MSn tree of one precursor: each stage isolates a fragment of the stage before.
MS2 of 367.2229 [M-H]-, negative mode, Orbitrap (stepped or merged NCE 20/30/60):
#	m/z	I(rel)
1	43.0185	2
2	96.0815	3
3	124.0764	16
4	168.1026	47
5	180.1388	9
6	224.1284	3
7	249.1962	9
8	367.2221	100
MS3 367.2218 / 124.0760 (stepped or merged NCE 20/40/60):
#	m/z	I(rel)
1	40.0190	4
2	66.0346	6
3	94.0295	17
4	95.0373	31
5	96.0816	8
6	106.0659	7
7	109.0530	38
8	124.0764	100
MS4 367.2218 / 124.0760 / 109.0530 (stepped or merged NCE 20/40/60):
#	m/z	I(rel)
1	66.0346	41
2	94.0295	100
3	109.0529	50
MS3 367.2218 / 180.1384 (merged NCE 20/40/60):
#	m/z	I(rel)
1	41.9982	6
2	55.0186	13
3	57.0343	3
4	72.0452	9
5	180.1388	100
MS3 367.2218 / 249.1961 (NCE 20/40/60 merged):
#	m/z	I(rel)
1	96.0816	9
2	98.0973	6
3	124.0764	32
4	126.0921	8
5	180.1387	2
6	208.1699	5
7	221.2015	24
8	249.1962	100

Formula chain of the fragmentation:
C19H31N2O5-, minus C12H21NO4 gives C7H10NO-, minus CH3 gives C6H7NO-
C19H31N2O5-, minus C8H13NO4 gives C11H18NO-
C19H31N2O5-, minus C4H6O4 gives C15H25N2O-
Question: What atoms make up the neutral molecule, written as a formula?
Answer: C19H32N2O5
Question: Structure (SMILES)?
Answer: CCCC(NC(C)C(=O)N1C(C(=O)O)CC2CCCCC21)C(=O)OCC
Question: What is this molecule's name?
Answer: Perindopril
